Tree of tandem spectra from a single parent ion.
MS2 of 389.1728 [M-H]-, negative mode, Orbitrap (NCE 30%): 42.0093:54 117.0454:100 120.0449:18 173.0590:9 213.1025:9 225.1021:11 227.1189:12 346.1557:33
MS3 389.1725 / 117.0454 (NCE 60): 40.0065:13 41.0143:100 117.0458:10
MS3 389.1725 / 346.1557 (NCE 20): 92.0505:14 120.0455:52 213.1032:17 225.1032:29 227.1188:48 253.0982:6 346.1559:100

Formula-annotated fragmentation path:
C21H21N6O2-, minus C14H16N4O2 gives C7H5N2-
Chemical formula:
C21H22N6O2
2D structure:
O=C(NCc1nnnn1-c1ccccc1)C1CCCCN1C(=O)c1ccccc1
